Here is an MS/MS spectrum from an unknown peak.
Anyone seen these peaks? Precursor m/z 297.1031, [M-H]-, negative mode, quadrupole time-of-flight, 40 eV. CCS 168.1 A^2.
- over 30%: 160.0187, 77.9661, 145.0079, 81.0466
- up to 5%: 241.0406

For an [M-H]- ion, the uncharged species has mass 297.1031 + 1.0073 = 298.1104 Da.
Tolerance 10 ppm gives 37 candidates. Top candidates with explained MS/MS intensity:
C12H18N4O3S +1.4 ppm, 100%
C11H20ClFN2O4 +2.7 ppm, 100%
C10H20FN2O5P +3.3 ppm, 100%
C10H23N2O4PS -4.2 ppm, 100%
C11H23ClN2O3S -4.7 ppm, 100%
Equal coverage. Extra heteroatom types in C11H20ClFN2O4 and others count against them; C12H18N4O3S stands (+1.4 ppm, RDBE 6).
The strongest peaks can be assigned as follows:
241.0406 C8H9N4O3S-, loss of C4H8
160.0187 C4H6N3O2S-, loss of C8H11NO
145.0079 C4H5N2O2S-, loss of C8H12N2O
81.0466 C4H5N2-, loss of C8H12N2O3S
77.9661 NO2S-, loss of C12H17N3O
Taken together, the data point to 1-methyl-N-{6-oxo-5-azaspiro[3.5]nonan-9-yl}-1H-pyrazole-4-sulfonamide (C12H18N4O3S; Cn1cc(S(=O)(=O)NC2CCC(=O)NC23CCC3)cn1).
